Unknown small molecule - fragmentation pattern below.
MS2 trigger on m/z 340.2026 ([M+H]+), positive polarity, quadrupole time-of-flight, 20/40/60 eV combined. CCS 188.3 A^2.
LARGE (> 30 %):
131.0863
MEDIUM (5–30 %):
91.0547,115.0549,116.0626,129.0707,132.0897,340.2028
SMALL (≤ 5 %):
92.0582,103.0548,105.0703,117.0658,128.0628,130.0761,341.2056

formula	C20H25N3O2
groups	carboxylic acid; tertiary amine; benzene ring; pyrrolidine; pyrazole
smiles	Cc1c(C2CN(Cc3ccc(C4CC4)cc3)CC2C(=O)O)cnn1C
